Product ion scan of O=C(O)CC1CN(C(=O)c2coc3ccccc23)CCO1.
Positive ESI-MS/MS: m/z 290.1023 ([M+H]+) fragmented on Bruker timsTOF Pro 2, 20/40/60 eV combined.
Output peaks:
mass,I(rel),ion
89.039,208,C7H5+
117.034,39,C8H5O+
128.071,63,C6H10NO2+
145.029,999,C9H5O2+
290.104,52,C15H16NO5+
CCS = 161.3
